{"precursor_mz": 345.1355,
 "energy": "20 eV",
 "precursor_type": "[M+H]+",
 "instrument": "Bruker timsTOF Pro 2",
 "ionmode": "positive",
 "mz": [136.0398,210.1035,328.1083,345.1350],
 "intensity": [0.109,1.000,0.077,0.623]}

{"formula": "C20H16N4O2", "name": "4-methyl-6-oxo-N-(1-phenyl-1H-1,3-benzodiazol-2-yl)-1,6-dihydropyridine-3-carboxamide", "smiles": "Cc1cc(=O)[nH]cc1C(=O)Nc1nc2ccccc2n1-c1ccccc1"}
